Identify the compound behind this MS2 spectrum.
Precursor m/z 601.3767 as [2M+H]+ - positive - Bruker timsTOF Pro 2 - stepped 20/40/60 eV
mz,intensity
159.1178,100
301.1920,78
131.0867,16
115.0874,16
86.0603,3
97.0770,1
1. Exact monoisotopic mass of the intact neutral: 300.1838
2. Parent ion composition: C36H49N4O4+
3. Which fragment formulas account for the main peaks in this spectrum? 301.1920 C18H25N2O2+, 159.1178 C12H15+, 131.0867 C10H11+
4. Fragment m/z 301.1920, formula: C18H25N2O2+
5. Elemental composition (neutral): C18H24N2O2
6. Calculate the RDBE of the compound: 8
7. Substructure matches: amide, lactam, benzene ring
8. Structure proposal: Cc1cc(C)cc(C2(C(=O)N3CCNC(=O)CC3)CCC2)c1
